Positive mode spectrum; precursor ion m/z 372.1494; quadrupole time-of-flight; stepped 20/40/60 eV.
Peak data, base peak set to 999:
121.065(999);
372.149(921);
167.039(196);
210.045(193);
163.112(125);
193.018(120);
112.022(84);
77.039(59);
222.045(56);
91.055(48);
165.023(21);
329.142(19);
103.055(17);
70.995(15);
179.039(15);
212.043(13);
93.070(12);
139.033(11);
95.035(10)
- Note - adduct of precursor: [M+H]+
- Formula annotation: C18H21N5O2S
- Groups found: amide; benzene ring; thiazole
- Putative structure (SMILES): CCCOc1ccc(CNC(=O)c2sc(-c3nnc[nH]3)nc2C)c(C)c1
